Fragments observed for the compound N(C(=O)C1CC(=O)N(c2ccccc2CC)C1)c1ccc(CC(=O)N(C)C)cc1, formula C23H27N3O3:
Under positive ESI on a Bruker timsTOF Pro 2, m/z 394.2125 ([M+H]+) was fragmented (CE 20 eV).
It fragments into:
mass: 134.097,179.119,233.129,261.125,349.156,394.214
I: 18,11,4,70,2,100
assignment: C9H12N+,C10H15N2O+,C13H17N2O2+,C14H17N2O3+,C21H21N2O3+,C23H28N3O3+
Collision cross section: 193.1
